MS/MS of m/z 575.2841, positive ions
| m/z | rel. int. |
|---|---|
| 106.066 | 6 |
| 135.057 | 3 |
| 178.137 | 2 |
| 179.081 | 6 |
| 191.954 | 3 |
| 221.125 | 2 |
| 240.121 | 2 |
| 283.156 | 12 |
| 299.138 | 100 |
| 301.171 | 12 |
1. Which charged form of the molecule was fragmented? [2M+Na]+
2. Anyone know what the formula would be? C15H20N2O3
3. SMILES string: N(C)C(=O)C1(C)CCN(C(=O)c2cccc(CO)c2)C1
4. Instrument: Bruker timsTOF Pro 2
5. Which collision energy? 60 eV
6. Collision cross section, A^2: 234.2
